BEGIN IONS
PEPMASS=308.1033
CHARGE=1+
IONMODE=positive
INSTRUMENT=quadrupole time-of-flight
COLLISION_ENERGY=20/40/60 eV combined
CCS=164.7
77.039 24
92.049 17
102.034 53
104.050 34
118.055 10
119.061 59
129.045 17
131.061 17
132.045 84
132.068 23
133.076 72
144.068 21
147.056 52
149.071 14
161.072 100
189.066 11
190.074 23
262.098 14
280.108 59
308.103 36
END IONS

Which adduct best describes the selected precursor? [M+H]+
Deduce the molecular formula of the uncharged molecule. C17H13N3O3
Molecule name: 2-[2-oxo-2-(3-oxo-1,2,3,4-tetrahydroquinoxalin-1-yl)ethoxy]benzonitrile
Report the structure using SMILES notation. c1ccc2c(c1)NC(=O)CN2C(=O)COc1ccccc1C#N
